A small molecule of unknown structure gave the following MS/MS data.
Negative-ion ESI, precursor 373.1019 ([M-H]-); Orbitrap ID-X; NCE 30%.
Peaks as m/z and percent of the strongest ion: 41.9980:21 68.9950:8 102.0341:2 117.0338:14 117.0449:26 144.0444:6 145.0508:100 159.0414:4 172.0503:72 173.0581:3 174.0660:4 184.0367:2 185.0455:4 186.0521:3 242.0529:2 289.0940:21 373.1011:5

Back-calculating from [M-H]-, 373.1019 + 1.0073 yields a neutral mass of 374.1092 Da.
Against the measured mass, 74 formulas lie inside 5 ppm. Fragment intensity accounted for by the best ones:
C14H20ClFN6OS 0.0 ppm, 96%
C13H20FN6O2PS +0.4 ppm, 96%
C14H19F5N2O2S +1.2 ppm, 97%
C12H16F2N8O2S +1.8 ppm, 97%
C17H13F3N6O -3.0 ppm, 100%
Tie-break: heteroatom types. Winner C17H13F3N6O (-3.0 ppm, RDBE 13); runner-up C14H19F5N2O2S needs more element kinds.
Peak-by-peak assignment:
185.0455 C9H5N4O-, loss of C8H7F3N2
145.0508 C7H5N4-, loss of C10H7F3N2O
144.0444 C9H6NO-, loss of C8H6F3N5
117.0449 C7H5N2-, loss of C10H7F3N4O
68.9950 CF3-, loss of C16H12N6O
41.9980 CNO-, loss of C16H12F3N5; cyanate
Structural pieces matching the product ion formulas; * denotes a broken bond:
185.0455 *C(=O)Cn1nnc(-c2ccccc2)n1
145.0508 *n1nnc(-c2ccccc2)n1
117.0449 *NN=Cc1ccccc1*
68.9950 *C(F)(F)F
Class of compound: Tetrazoles
Our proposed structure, O=C(Cn1nnc(-c2ccccc2)n1)NN=Cc1ccccc1C(F)(F)F, matches the formula C17H13F3N6O.
